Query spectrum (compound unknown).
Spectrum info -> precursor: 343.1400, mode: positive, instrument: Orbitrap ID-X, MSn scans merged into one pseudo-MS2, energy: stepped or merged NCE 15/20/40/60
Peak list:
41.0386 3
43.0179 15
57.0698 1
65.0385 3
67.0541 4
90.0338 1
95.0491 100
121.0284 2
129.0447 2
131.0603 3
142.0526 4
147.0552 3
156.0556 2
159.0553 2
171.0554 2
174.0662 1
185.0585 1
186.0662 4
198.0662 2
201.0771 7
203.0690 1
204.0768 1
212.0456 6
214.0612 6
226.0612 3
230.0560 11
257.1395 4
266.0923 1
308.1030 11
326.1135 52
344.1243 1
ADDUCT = [M+NH4]+
FORMULA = C17H15N3O4
SMILES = Cc1ccc(CC(=O)Nc2cccc(-n3ccc(C(=O)O)n3)c2)o1
